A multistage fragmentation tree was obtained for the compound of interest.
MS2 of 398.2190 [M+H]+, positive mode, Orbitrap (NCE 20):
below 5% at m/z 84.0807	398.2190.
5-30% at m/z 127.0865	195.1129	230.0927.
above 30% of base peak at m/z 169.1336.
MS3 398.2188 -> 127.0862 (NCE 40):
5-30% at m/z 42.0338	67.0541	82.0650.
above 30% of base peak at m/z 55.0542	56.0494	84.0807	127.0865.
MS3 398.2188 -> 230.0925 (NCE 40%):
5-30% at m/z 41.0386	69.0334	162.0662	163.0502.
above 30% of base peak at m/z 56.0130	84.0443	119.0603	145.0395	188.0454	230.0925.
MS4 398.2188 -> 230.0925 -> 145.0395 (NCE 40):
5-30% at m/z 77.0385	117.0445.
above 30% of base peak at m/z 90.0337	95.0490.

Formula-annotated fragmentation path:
C21H28N5O3+ -(C15H17N3O2)-> C6H11N2O+
C21H28N5O3+ -(C9H16N2O)-> C12H12N3O2+ -(C4H7NO)-> C8H5N2O+
Formula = C21H27N5O3
Smiles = CC(CNC(=O)N1CCC(NC(=O)C2CC2)CC1)c1nc(-c2ccccc2)no1
